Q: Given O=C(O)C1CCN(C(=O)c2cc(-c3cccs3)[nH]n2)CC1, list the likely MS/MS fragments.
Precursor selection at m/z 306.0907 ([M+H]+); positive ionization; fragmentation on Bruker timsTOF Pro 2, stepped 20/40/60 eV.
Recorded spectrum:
77.040  35 [C6H5+], 97.011  119, 112.076  70 [C6H10NO+],
121.012  246, 122.007  204, 130.087  71 [C6H12NO2+],
149.017  25 [C7H5N2S+], 177.013  1000 [C8H5N2OS+], 206.039  25 [C9H8N3OS+],
260.086  98 [C13H14N3OS+], 288.081  113 [C14H14N3O2S+], 306.092  616 [C14H16N3O3S+]
CCS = 171.3
